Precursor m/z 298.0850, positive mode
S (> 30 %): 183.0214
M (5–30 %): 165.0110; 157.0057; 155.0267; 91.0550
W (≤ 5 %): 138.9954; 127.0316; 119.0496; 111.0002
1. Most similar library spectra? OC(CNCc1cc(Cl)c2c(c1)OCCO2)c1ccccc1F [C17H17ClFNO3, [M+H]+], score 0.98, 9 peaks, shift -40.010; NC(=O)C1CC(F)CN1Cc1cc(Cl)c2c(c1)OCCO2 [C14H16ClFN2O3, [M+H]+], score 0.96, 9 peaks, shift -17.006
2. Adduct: [M+H]+
3. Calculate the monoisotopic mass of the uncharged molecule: 297.0768
4. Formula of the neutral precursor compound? C14H16ClNO4
5. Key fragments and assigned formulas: 183.0214 C9H8ClO2+; 165.0110 C9H6ClO+; 157.0057 C7H6ClO2+; 155.0267 C8H8ClO+; 91.0550 C7H7+
6. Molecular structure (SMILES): O=C(O)C1CCCN1Cc1cc(Cl)c2c(c1)OCCO2
7. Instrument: Bruker timsTOF Pro 2
8. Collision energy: 40 eV
9. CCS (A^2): 166.6
